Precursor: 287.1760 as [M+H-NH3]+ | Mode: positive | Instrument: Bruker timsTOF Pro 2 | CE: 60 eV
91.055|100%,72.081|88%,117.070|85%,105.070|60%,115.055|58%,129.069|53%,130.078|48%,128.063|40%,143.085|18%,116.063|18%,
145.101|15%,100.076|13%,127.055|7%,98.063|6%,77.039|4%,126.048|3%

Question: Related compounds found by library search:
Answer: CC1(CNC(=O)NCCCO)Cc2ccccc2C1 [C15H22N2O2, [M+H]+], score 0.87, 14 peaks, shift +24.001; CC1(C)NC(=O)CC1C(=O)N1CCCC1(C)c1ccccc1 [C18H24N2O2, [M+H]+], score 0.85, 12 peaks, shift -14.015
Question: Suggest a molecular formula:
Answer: C17H25N3O2
Question: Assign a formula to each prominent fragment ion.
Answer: 117.070 C9H9+, 91.055 C7H7+, 72.081 C4H10N+
Question: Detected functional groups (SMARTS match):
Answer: amide; urea; benzene ring
Question: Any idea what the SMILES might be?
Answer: CC1(CNC(=O)NCC(C)(C)C(N)=O)Cc2ccccc2C1
